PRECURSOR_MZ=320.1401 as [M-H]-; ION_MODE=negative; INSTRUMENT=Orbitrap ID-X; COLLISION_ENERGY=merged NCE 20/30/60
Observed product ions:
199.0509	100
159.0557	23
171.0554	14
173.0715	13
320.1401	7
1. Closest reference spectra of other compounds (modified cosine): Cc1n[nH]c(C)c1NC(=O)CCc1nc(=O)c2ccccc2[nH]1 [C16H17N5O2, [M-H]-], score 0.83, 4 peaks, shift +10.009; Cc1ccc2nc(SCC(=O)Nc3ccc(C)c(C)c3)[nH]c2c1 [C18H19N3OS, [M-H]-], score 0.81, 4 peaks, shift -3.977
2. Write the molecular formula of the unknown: C19H19N3O2
3. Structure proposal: CCc1ccccc1NC(=O)COc1nc(C)nc2ccccc12
